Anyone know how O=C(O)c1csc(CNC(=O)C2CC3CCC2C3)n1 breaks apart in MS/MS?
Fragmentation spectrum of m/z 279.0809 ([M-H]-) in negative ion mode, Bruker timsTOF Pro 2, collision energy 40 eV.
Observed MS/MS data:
strong (>30%): 113.0184
medium (5-30%): 194.0640 71.9906
weak (<5%): 162.0935 138.0924 70.9829 120.0818 97.9938 201.1040
Ion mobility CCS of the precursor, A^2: 175.4
